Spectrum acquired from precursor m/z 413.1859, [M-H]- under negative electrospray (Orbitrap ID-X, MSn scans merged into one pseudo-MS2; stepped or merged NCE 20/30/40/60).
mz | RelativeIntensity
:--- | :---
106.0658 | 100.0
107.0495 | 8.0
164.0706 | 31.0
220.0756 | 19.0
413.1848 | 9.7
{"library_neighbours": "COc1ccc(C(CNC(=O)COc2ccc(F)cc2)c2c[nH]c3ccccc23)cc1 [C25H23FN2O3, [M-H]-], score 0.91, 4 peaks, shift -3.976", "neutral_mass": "414.1943", "candidate_formulas": "C21H26F4N2O2 (+0.3 ppm), C18H30N4O5S (-1.2 ppm), C26H26N2O3 (-2.8 ppm); 58 CHNOPSFCl formulas within 5 ppm", "formula": "C26H26N2O3", "fragments": "220.0756 C15H10NO-, 164.0706 C9H10NO2-, 107.0495 C7H7O-, 106.0658 C7H8N-", "smiles": "COc1ccc(C(CNC(=O)COc2cccc(C)c2)c2c[nH]c3ccccc23)cc1", "name": "N-[2-(1H-indol-3-yl)-2-(4-methoxyphenyl)ethyl]-2-(3-methylphenoxy)acetamide"}
